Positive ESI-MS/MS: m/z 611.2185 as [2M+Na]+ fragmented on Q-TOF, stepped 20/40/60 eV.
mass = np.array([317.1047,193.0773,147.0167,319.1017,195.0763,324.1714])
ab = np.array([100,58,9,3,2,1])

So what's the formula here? C13H18N4O2S. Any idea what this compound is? 1-[2-(4,5-dimethyl-1,3-thiazol-2-yl)propan-2-yl]-3-(5-methyl-1,2-oxazol-3-yl)urea. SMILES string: C(=O)(Nc1cc(C)on1)NC(C)(C)c1nc(C)c(C)s1.
